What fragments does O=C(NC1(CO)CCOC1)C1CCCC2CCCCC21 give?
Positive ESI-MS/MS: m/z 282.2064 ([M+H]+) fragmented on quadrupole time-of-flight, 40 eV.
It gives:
Large (above 30% of base peak): [81.0705 [C6H9+], 95.0861 [C7H11+], 137.1330 [C10H17+]]
Medium (5-30%): [79.0548 [C6H7+], 83.0497 [C5H7O+], 182.1545 [C11H20NO+], 264.1960 [C16H26NO2+], 282.2066 [C16H28NO3+]]
Small (below 5%): [67.0546 [C5H7+], 100.0762 [C5H10NO+], 101.0601 [C5H9O2+], 118.0870 [C5H12NO2+]]
CCS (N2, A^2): 168.7
